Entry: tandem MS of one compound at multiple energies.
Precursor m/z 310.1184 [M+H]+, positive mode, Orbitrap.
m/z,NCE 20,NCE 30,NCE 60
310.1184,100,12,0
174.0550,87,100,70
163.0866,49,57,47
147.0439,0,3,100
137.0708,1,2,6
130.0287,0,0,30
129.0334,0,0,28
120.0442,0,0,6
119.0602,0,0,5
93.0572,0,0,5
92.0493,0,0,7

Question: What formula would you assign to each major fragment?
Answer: 174.0550 C10H8NO2+, 163.0866 C9H11N2O+, 130.0287 C8H4NO+, 129.0334 C9H5O+
Question: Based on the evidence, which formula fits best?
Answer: C17H15N3O3
Question: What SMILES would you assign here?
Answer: O=C1c2ccccc2C(=O)N1CCn1nc(C2CC2)ccc1=O
